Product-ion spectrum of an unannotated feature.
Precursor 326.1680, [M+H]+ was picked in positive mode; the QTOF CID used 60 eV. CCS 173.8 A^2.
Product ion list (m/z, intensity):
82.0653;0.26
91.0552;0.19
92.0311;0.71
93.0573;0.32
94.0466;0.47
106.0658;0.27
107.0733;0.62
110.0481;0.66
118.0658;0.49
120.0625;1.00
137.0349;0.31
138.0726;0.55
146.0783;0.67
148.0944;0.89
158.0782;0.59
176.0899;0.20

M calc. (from [M+H]+): 326.1680 - 1.0073 = 325.1607 Da
Candidates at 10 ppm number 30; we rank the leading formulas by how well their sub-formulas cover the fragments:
C16H21F2N3O2 +1.7 ppm, 100%
C12H17F2N9 +9.9 ppm, 96%
C9H21F2N9S -0.4 ppm, 90%
C9H18F3N9O +6.4 ppm, 90%
C11H19F4N7 -9.5 ppm, 88%
The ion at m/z 137.0349 discriminates the candidates: C16H21F2N3O2 gives C6H5N2O2+, while C12H17F2N9 offers no subformula.
Highest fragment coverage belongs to C16H21F2N3O2, which deviates by +1.7 ppm and has RDBE 7.
Working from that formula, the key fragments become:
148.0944 C7H12F2N+, loss of C9H10N2O2
146.0783 C7H10F2N+, loss of C9H12N2O2
120.0625 C5H8F2N+, loss of C11H14N2O2
107.0733 C7H9N+, loss of C9H13F2N2O2
92.0311 C3H4F2N+, loss of C13H18N2O2
Which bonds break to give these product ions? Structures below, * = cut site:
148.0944 *C1CCN(CC(F)F)CC1
146.0783 *C1CCN(CC(F)F)CC1
Annotation: CC1CN(C(=O)C2CCN(CC(F)F)CC2)c2cccnc2O1, C16H21F2N3O2
